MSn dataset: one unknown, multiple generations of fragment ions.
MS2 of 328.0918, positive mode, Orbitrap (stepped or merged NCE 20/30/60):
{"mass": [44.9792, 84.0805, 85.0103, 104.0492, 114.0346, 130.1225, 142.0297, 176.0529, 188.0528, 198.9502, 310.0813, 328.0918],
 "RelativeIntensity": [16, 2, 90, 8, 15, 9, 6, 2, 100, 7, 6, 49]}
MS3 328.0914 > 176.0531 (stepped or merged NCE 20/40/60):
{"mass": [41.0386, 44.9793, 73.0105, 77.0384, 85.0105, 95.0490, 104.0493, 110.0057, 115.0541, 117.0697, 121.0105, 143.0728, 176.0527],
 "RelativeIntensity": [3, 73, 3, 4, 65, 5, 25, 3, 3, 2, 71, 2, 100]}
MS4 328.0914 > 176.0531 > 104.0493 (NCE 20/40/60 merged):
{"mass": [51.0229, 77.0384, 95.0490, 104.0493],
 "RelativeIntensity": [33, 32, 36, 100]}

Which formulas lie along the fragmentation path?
C17H15FN3OS+ -(C7H5FN2O)-> C10H10NS+
Determine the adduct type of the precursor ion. [M+H]+
What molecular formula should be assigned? C17H14FN3OS
Structure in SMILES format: O=C(NCCc1csc(-c2ccccc2)n1)c1ccc(F)cn1
